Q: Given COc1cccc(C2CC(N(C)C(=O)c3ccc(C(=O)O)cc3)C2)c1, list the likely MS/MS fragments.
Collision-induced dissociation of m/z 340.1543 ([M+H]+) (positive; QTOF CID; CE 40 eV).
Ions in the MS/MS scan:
ABUNDANT:
146.073 [C10H10O+]; 161.097 [C11H13O+]; 91.055 [C7H7+]; 121.065 [C8H9O+]; 129.070 [C10H9+]
LESS ABUNDANT:
131.050 [C9H7O+]; 107.050 [C7H7O+]; 119.049 [C8H7O+]; 105.070 [C8H9+]; 149.024 [C8H5O3+]; 128.062 [C10H8+]; 131.086 [C10H11+]
